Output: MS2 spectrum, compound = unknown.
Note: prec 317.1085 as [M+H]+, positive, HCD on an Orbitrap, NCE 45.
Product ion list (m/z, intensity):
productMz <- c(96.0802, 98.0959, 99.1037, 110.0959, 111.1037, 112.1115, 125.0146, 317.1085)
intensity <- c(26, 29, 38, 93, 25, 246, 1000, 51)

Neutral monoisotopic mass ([M+H]+): 317.1085 - 1.0073 = 316.1012 Da
32 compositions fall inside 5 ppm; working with C14H21ClN2O2S (0.0 ppm; RDBE 5).
Product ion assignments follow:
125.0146 C7H6Cl+, loss of C7H16N2O2S; chlorobenzyl
112.1115 C7H14N+, loss of C7H8ClNO2S
110.0959 C7H12N+, loss of C7H10ClNO2S
99.1037 C6H13N+, loss of C8H9ClNO2S
Substructure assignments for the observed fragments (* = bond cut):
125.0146 *Cc1ccccc1Cl
112.1115 *CC1CCN(C)CC1
110.0959 *CC1CCN(C)CC1
99.1037 *C1CCN(C)CC1
Note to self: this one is CN1CCC(CNS(=O)(=O)Cc2ccccc2Cl)CC1, C14H21ClN2O2S.
